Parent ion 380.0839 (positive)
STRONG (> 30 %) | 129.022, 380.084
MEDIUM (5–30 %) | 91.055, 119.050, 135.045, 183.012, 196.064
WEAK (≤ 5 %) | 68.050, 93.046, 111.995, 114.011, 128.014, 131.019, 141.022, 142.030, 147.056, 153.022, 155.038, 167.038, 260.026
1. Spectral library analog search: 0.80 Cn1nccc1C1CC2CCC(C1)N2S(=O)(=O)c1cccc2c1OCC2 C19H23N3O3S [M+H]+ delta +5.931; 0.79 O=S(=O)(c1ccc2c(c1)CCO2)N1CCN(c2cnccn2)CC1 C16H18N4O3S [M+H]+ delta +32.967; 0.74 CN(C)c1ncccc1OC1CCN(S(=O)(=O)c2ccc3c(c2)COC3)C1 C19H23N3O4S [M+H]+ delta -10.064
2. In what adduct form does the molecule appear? [M+H]+
3. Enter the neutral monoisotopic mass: 379.0757
4. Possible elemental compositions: C20H11F2N3O3 (-0.6 ppm), C17H18ClN3O3S (+2.3 ppm), C10H18ClF3N5O3P (-5.7 ppm), C11H23ClFN3O4S2 (-9.6 ppm); 151 CHNOPSFCl formulas within 10 ppm
5. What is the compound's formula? C17H18ClN3O3S
6. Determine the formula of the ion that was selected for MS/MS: C17H19ClN3O3S+
7. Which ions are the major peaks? 196.064 C9H11ClN3+; 183.012 C8H7O3S+; 155.038 C7H8ClN2+; 153.022 C7H6ClN2+; 129.022 C5H6ClN2+; 119.050 C8H7O+; 111.995 C5H3ClN+; 91.055 C7H7+
8. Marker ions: 91.055 = benzyl/tropylium
9. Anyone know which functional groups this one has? sulfonamide; benzene ring; pyridine; piperazine; aryl chloride
10. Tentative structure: O=S(=O)(c1ccc2c(c1)CCO2)N1CCN(c2ncccc2Cl)CC1
11. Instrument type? Bruker timsTOF Pro 2
12. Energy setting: 20/40/60 eV combined
13. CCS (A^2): 183.9
